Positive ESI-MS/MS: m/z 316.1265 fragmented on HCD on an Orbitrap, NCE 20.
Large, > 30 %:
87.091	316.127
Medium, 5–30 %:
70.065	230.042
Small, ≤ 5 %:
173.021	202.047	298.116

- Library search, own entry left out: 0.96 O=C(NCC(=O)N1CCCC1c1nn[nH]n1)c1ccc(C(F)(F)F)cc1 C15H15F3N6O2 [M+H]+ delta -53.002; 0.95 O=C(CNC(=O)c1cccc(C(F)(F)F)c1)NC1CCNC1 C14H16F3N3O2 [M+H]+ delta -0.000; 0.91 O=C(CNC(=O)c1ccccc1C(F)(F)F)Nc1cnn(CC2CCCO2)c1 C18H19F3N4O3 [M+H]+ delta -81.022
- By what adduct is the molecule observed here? [M+H]+
- Write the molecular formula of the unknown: C14H16F3N3O2
- Which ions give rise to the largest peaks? 298.116 C14H15F3N3O+; 230.042 C10H7F3NO2+; 202.047 C9H7F3NO+; 87.091 C4H11N2+; 70.065 C4H8N+
- Propose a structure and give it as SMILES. NC1CCN(C(=O)CNC(=O)c2cccc(C(F)(F)F)c2)C1
